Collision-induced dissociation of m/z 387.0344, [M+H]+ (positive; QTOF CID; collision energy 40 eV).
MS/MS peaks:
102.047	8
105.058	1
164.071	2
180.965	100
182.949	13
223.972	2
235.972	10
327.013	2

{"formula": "C18H15BrN2O3", "smiles": "COC(=O)c1cccc(NCc2ncc(-c3ccccc3Br)o2)c1"}
